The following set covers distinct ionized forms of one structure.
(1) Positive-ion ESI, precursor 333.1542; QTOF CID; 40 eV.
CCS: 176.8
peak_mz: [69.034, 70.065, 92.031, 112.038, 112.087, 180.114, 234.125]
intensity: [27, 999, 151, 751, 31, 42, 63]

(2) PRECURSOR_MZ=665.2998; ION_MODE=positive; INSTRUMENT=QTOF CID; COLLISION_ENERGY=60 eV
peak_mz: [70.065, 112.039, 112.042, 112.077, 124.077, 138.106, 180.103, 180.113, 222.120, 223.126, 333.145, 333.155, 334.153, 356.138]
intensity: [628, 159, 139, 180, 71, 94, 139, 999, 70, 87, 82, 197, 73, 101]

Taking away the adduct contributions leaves 332.1469 from 333.1542 as [M+H]+; 332.1463 from 665.2998 as [2M+H]+.
Determine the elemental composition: C14H19F3N4O2
What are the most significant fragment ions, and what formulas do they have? from the [M+H]+ precursor, 234.125 C12H16N3O2+, 112.087 C5H10N3+, 112.038 C3H5F3N+, 92.031 C3H4F2N+, 70.065 C4H8N+
Q: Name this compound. 1-[2-(5-cyclopropyl-1,2,4-oxadiazol-3-yl)pyrrolidin-1-yl]-3-[(2,2,2-trifluoroethyl)amino]propan-1-one
Best-matching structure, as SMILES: O=C(CCNCC(F)(F)F)N1CCCC1c1noc(C2CC2)n1
